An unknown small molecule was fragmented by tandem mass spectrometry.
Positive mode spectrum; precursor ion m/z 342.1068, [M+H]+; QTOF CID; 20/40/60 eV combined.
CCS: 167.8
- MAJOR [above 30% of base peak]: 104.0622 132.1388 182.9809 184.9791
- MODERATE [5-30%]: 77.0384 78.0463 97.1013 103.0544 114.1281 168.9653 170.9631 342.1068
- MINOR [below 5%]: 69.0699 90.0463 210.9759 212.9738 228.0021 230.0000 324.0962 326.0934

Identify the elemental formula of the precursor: C16H25BrNO2+
Peak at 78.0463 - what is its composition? C6H6+
Product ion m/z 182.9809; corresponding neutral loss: C8H17NO2
Anything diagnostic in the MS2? 77.0384 = phenyl
Predicted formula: C16H24BrNO2
Rings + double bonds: 5
Suggested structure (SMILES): CC(C)(C)CC(CO)NC(=O)CCc1ccccc1Br
